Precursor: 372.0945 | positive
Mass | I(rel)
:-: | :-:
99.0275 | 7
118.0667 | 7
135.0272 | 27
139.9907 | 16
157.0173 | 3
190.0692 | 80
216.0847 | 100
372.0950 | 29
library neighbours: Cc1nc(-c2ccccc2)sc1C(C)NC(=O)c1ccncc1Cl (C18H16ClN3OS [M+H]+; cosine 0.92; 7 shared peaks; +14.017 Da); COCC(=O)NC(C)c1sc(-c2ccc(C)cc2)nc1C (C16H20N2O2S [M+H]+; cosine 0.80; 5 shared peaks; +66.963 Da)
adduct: [M+H]+
candidate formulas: C10H18ClF4N3O5 (+0.3 ppm), C16H21NO5S2 (+3.0 ppm), C19H18ClN3OS (+3.5 ppm), C20H19ClNO2P (+8.2 ppm), C19H15ClFN3O2 (+9.5 ppm); 130 CHNOPSFCl formulas within 10 ppm
formula: C19H18ClN3OS
precursor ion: C19H19ClN3OS+
fragments: 216.0847 C13H14NS+; 190.0692 C11H12NS+; 157.0173 C6H6ClN2O+
rdbe: 12
smiles: Cc1ccc(-c2nc(C)c(C(C)NC(=O)c3ccncc3Cl)s2)cc1
instrument: Bruker timsTOF Pro 2
collision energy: 40 eV
ccs: 192.4
